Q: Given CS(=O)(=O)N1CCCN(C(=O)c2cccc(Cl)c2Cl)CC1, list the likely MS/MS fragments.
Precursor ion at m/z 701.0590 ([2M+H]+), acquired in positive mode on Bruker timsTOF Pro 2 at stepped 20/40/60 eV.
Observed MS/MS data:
[172.9515, 6]|[172.9588, 29]|[351.0329, 100]
